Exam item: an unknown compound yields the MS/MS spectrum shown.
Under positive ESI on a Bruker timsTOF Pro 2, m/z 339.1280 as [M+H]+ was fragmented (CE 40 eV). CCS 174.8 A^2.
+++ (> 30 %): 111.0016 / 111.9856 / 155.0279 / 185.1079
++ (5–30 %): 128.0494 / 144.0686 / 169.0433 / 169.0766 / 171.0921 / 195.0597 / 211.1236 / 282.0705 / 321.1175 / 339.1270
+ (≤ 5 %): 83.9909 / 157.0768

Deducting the [M+H]+ adduct from the precursor gives 339.1280 - 1.0073 = 338.1207 Da.
Even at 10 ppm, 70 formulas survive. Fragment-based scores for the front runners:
C18H18N4OS +1.7 ppm, 100%
C16H23N2O2PS -3.1 ppm, 100%
C17H23ClN2OS -3.7 ppm, 100%
Equal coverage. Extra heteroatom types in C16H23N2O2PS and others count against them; C18H18N4OS stands (+1.7 ppm, RDBE 12).
So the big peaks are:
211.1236 C14H15N2+, loss of C4H4N2OS
185.1079 C12H13N2+, loss of C6H6N2OS
171.0921 C11H11N2+, loss of C7H8N2OS
169.0433 C7H9N2OS+, loss of C11H10N2
155.0279 C6H7N2OS+, loss of C12H12N2
111.9856 C4H2NOS+, loss of C14H17N3
111.0016 C4H3N2S+, loss of C14H16N2O
Fragment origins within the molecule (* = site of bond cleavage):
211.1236 *CCN(CC(*)C)c1ccc2ccccc2n1
111.9856 *C(=O)c1cscn1
The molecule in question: 2-[(3S)-3-methyl-4-(1,3-thiazole-4-carbonyl)piperazin-1-yl]quinoline (C18H18N4OS), SMILES CC1CN(c2ccc3ccccc3n2)CCN1C(=O)c1cscn1.
